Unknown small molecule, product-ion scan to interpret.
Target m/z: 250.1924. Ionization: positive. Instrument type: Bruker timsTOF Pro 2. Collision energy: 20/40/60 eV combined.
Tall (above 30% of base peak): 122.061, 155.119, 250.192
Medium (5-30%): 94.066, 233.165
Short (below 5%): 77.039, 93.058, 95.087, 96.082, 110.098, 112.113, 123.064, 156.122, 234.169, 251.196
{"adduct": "[M+H]+", "neutral_mass": "249.1841", "neutral_losses": "H3N (ammonia) to 233.165", "formula": "C14H23N3O", "groups": "amide, primary amine, piperidine", "smiles": "N1(C(=O)c2ccc(C)n2C)CCCC(C)C1CN"}
